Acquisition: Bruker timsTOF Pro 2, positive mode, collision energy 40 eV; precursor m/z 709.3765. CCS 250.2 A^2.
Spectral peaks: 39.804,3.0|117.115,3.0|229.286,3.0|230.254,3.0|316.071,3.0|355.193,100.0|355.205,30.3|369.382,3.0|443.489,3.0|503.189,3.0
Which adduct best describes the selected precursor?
[2M+H]+
What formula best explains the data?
C20H23FN4O
Can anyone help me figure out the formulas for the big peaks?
355.193 C20H24FN4O+
Name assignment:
1-[4-(6-fluoro-1H-indol-3-yl)piperidin-1-yl]-3-(1-methyl-1H-imidazol-5-yl)propan-1-one
Resolved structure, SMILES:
Cn1cncc1CCC(=O)N1CCC(c2c[nH]c3cc(F)ccc23)CC1
